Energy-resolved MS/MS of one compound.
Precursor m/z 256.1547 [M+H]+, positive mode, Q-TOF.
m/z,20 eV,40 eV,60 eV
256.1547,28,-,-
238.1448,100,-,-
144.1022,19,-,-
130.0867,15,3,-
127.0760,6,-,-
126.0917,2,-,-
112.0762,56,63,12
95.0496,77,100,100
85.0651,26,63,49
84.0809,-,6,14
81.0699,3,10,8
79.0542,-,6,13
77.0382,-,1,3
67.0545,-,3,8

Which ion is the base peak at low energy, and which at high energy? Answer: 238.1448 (C13H20NO3+) and 95.0496 (C6H7O+), respectively.
FRAGMENTS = 238.1448 C13H20NO3+; 144.1022 C7H14NO2+; 130.0867 C6H12NO2+; 112.0762 C6H10NO+; 95.0496 C6H7O+; 85.0651 C5H9O+; 84.0809 C5H10N+; 81.0699 C6H9+
FORMULA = C13H21NO4
SMILES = O=C(CC1CCCCO1)NC1CCCC1C(=O)O
NAME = rac-(1R,2S)-2-[2-(oxan-2-yl)acetamido]cyclopentane-1-carboxylic acid
